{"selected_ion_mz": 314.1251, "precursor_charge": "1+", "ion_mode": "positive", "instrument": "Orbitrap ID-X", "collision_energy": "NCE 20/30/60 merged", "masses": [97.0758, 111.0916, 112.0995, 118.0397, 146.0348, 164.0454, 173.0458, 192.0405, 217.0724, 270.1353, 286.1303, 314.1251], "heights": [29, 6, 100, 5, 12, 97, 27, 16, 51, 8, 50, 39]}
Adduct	[M+H]+
Neutral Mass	313.1175
Precursor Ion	C15H16N5O3+
Fragments	286.1303 C14H16N5O2+; 270.1353 C14H16N5O+; 217.0724 C10H9N4O2+; 173.0458 C8H5N4O+; 146.0348 C7H4N3O+; 112.0995 C6H12N2+; 111.0916 C6H11N2+; 97.0758 C5H9N2+
Neutral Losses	CO (carbon monoxide) to 286.1303
Formula	C15H15N5O3
Rdbe	11
Groups	amide; lactam; pyridine; piperazine; pyrimidine
Smiles	O=C(c1cc2c(=O)nc[nH]c2cn1)N1CCN(C2CC2)C(=O)C1
